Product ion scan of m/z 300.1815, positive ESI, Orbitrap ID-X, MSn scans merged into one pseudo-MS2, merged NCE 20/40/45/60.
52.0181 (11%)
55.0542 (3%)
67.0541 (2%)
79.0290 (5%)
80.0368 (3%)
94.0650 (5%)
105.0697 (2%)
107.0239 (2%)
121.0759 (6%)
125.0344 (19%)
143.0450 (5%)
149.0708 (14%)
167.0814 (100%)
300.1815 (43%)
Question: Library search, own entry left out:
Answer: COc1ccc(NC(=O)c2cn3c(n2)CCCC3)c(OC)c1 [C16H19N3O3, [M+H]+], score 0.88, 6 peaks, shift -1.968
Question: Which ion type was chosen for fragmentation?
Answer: [M+H]+
Question: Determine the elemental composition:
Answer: C16H21N5O
Question: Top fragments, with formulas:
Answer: 149.0708 C8H9N2O+; 121.0759 C7H9N2+; 52.0181 C3H2N+
Question: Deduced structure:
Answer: O=C(c1cn2c(n1)CCCC2)N1CCC(c2ccn[nH]2)CC1
